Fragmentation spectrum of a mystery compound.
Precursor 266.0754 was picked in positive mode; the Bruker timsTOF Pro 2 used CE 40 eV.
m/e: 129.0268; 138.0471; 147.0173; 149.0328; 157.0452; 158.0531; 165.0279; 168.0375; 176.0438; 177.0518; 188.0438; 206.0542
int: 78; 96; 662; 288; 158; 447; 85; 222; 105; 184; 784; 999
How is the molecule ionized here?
[M+H]+
MONOISOTOPIC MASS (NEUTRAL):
265.0674
Calculated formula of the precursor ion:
C9H11F3N3O3+
Assign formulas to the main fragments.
206.0542 C7H7F3N3O+, 188.0438 C7H5F3N3+, 147.0173 C5H2F3N2+
Which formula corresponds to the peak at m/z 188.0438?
C7H5F3N3+
Neutral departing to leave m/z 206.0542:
C2H4O2
Elemental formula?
C9H10F3N3O3
From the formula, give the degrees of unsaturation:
5
Substructure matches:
ester, alcohol, methoxy, aniline nitrogen, pyrimidine, trifluoromethyl
Translate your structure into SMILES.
COC(=O)C(CO)Nc1nccc(C(F)(F)F)n1
